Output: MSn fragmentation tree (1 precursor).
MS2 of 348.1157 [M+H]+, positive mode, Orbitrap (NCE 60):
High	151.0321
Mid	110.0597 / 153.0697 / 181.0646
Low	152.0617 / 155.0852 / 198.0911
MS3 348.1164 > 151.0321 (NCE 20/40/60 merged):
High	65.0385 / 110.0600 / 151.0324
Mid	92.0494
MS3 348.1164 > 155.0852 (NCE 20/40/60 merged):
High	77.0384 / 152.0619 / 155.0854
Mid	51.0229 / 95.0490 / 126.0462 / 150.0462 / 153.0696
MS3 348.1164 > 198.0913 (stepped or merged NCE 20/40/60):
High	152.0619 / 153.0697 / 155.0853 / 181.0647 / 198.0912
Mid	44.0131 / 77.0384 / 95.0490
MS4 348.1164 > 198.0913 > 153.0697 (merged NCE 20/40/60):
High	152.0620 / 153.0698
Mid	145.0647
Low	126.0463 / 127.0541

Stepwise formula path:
C20H18N3OS+ -(C13H11NO)-> C7H7N2S+
C20H18N3OS+ -(C8H7N3OS)-> C12H11+
C20H18N3OS+ -(C7H6N2S)-> C13H12NO+ -(CH3NO)-> C12H9+
Empirical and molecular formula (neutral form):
C20H17N3OS
Best-matching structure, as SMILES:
Cc1ccnc(NC(=S)NC(=O)c2ccc(-c3ccccc3)cc2)c1
